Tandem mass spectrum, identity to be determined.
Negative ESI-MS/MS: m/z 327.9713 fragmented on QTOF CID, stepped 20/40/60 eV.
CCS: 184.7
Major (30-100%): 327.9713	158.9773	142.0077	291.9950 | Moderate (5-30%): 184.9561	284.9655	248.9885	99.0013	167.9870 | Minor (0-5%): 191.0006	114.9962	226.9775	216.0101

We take [M-H]-, so the intact neutral weighs 327.9713 + 1.0073 = 328.9786 Da.
Of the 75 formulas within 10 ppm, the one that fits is C12H9Cl2N3O2S (-2.1 ppm, RDBE 9).
Here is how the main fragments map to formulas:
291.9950 C12H7ClN3O2S-, loss of hydrogen chloride (ClH)
284.9655 C11H7Cl2N2OS-, loss of isocyanic acid (CHNO)
248.9885 C11H6ClN2OS-, loss of CH2ClNO
184.9561 C8H3Cl2O-, loss of C4H5N3OS
167.9870 C5H2N3O2S-, loss of C7H6Cl2
158.9773 C7H5Cl2-, loss of C5H3N3O2S
142.0077 C4H4N3OS-, loss of C8H4Cl2O
With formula C12H9Cl2N3O2S, the structure that explains the spectrum is NC(=O)c1csc(NC(=O)Cc2cccc(Cl)c2Cl)n1.
Isomers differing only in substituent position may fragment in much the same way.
